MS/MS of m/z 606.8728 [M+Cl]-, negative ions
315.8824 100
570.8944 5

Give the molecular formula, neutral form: C16H8Br2F6N6O
Mass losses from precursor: ClH (hydrogen chloride) to 570.8944
Based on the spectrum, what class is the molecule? Azoles / Tetrazoles
Molecular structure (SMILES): c1(-c2nn[nH]n2)cc(Br)cc(Br)c1NC(=O)Nc1cc(C(F)(F)F)cc(C(F)(F)F)c1
Instrument: Orbitrap ID-X
Which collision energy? 15% (normalized)
